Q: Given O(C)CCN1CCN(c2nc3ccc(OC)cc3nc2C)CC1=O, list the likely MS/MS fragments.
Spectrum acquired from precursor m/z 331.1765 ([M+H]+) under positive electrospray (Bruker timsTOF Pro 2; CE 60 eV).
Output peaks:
major: 132.0683 [C8H8N2+] 160.0630 [C9H8N2O+] 173.0714 [C10H9N2O+] 173.0949 | moderate: 70.0648 [C4H8N+] 77.0384 [C6H5+] 102.0341 105.0569 117.0211 131.0610 [C8H7N2+] 158.0743 159.0792 172.0855 [C10H10N3+] 175.0858 [C10H11N2O+] 187.0773 200.0831 [C11H10N3O+] 201.0899 202.0976 [C11H12N3O+] 214.0975 [C12H12N3O+] 216.1128 [C12H14N3O+]
